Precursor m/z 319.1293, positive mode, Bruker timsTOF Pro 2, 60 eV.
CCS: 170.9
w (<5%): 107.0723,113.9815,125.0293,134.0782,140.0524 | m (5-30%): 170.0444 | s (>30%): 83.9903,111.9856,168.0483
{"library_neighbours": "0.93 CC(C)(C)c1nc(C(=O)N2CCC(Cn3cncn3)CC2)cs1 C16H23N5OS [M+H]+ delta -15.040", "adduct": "[M+H]+", "candidate_formulas": "C22H16F2 (+0.1 ppm), C14H20F2N2O2S (+2.1 ppm), C11H19ClN6O3 (+4.1 ppm), C14H17F3N2O3 (+9.1 ppm), C12H19F5N2S (+9.8 ppm); 58 CHNOPSFCl formulas within 10 ppm", "formula": "C14H20F2N2O2S", "fragments": "168.0483 C8H10NOS+; 111.9856 C4H2NOS+; 83.9903 C3H2NS+", "name": "[1-(2-tert-butyl-1,3-thiazole-4-carbonyl)-4,4-difluoropiperidin-3-yl]methanol", "smiles": "CC(C)(C)c1nc(C(=O)N2CCC(F)(F)C(CO)C2)cs1"}
